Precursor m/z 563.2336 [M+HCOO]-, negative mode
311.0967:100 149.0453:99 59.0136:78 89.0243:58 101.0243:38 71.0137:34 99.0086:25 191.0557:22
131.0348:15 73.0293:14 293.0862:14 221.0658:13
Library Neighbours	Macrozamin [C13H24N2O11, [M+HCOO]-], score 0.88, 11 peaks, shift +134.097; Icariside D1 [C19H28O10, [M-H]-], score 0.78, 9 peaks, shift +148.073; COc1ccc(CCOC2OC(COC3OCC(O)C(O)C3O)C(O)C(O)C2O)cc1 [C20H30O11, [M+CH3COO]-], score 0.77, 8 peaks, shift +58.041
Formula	C24H38O12
Precursor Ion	C25H39O14-
Fragments	311.0967 C11H19O10-; 149.0453 C5H9O5-; 59.0136 C2H3O2-
Class	Terpene glycosides
Smiles	CC(=O)C=C=C1C(C)(C)CC(O)CC1(C)OC1OC(COC2OCC(O)(CO)C2O)C(O)C(O)C1O
Instrument	Orbitrap ID-X, MSn scans merged into one pseudo-MS2
Collision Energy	stepped or merged NCE 15/20/40/60
